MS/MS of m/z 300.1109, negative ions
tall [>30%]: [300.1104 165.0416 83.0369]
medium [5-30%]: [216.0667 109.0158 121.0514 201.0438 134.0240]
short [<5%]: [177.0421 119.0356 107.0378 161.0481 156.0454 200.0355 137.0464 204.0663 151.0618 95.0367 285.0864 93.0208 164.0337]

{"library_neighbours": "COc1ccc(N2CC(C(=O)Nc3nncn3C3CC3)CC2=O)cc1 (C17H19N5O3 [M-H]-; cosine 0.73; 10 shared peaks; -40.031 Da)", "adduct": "[M-H]-", "neutral_mass": "301.1175", "candidate_formulas": "C14H15N5O3 (+2.3 ppm), C10H23NO7S (-4.5 ppm), C9H21F2N5S2 (-8.2 ppm); 34 CHNOPSFCl formulas within 10 ppm", "formula": "C14H15N5O3", "groups": "amide, lactam, methoxy, benzene ring", "name": "1-(4-methoxyphenyl)-5-oxo-N-(4H-1,2,4-triazol-3-yl)pyrrolidine-3-carboxamide", "smiles": "COc1ccc(N2CC(C(=O)Nc3nnc[nH]3)CC2=O)cc1", "instrument": "Bruker timsTOF Pro 2", "collision_energy": "stepped 20/40/60 eV", "ccs": "174.8"}
